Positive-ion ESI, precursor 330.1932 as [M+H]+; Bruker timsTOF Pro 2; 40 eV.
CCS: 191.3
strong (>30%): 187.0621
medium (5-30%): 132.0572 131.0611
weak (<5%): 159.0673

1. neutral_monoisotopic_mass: 329.1852
2. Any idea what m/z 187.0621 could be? C9H7N4O+
3. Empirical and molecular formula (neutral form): C17H23N5O2
4. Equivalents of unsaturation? 9
5. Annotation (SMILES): COC1CCN(C(=O)Nc2cnn(-c3ccncc3)c2)CC1(C)C
